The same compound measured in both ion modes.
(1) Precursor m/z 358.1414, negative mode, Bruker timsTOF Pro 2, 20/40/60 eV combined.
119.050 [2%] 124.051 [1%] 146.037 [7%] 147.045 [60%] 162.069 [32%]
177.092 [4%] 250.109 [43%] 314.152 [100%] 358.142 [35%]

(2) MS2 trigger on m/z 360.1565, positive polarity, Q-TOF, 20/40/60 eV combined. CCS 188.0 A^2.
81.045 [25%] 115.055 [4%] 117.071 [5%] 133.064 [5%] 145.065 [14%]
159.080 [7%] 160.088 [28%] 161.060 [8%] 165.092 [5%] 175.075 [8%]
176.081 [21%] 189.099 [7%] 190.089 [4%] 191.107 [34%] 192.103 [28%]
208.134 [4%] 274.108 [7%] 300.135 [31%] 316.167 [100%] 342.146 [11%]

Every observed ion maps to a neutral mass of 359.1487 from 358.1414 as [M-H]-; 359.1492 from 360.1565 as [M+H]+.
Q: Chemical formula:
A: C18H21N3O5
Q: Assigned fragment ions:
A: from the [M+H]+ precursor, 316.167 C17H22N3O3+; 300.135 C16H18N3O3+; 192.103 C11H14NO2+; 191.107 C12H15O2+; 160.088 C9H10N3+
Q: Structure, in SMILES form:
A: COc1cc2c(cc1OC)C(CC(=O)O)N(C(=O)Cn1cccn1)CC2
